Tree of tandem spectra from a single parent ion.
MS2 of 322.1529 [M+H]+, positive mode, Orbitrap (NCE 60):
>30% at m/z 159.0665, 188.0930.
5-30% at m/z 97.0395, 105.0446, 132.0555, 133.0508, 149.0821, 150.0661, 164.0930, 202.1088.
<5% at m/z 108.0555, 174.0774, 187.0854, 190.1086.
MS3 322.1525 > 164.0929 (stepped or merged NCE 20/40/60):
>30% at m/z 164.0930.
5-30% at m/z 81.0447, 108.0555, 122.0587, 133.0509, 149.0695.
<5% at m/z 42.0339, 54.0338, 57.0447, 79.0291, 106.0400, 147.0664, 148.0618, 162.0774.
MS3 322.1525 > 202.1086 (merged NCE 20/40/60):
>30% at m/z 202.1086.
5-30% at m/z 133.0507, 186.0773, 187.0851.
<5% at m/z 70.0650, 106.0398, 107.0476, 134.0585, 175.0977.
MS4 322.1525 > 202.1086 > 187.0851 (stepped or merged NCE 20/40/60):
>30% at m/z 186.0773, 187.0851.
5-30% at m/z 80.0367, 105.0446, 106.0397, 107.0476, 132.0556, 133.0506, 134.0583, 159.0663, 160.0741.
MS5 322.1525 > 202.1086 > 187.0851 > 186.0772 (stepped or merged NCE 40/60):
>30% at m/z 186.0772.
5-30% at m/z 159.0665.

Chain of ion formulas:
C15H16N9+ -(C8H6N4)-> C7H10N5+
C15H16N9+ -(C5H4N4)-> C10H12N5+ -(CH3)-> C9H9N5+ -(H)-> C9H8N5+
FORMULA: C15H15N9
SMILES: CN(c1ncnc2c1ncn2C)C1CN(c2nccnc2C#N)C1
